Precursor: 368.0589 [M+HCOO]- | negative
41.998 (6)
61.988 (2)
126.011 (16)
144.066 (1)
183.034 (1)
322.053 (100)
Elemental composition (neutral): C13H14ClN5OS
Write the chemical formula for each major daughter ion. 322.053 C13H13ClN5OS-, 41.998 CNO-
Propose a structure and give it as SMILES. c1ccc(NC(=O)NC2CN(c3nnc(C)s3)C2)cc1Cl
Instrument: Orbitrap ID-X
Collision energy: 15% (normalized)
